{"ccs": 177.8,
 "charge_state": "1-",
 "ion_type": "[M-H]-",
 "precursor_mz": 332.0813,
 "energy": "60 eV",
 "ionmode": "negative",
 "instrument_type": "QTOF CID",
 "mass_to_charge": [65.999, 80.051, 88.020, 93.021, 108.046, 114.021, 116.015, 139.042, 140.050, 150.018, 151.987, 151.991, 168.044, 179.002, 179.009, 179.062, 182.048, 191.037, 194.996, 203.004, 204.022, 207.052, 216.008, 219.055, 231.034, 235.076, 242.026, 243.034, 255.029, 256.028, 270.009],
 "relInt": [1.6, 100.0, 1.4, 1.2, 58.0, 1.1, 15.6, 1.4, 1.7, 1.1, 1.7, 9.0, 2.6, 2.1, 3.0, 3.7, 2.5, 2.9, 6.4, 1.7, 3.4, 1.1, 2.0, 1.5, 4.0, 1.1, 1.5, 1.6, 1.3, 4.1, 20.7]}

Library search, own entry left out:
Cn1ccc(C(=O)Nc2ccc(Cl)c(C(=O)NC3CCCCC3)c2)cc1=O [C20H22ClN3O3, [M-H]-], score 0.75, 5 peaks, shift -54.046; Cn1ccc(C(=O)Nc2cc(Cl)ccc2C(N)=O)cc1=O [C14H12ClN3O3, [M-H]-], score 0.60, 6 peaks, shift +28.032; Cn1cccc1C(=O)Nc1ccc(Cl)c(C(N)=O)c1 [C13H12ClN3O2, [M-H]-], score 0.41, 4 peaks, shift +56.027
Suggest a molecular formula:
C16H16ClN3O3
Main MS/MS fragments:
270.009 C13H5ClN3O2-; 256.028 C13H7ClN3O-; 231.034 C12H8ClN2O-; 194.996 C8H4ClN2O2-; 151.991 C7H3ClNO-; 116.015 C7H2NO-; 108.046 C6H6NO-; 80.051 C5H6N-
What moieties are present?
amide, benzene ring, pyridine, aryl chloride
Canonical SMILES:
CCNC(=O)c1cc(Cl)ccc1NC(=O)c1ccn(C)c(=O)c1
